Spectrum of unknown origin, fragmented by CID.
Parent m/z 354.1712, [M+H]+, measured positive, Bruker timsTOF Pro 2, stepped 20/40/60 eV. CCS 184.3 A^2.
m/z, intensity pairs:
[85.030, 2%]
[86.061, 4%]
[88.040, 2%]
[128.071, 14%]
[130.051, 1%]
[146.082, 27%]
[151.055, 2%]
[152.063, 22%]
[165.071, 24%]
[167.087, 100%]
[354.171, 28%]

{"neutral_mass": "353.1627", "fragments": "167.087 C13H11+; 165.071 C13H9+; 146.082 C6H12NO3+", "formula": "C21H23NO4", "rdbe": "11", "smiles": "O=C(O)CC1CN(C(=O)CC(c2ccccc2)c2ccccc2)CCO1"}
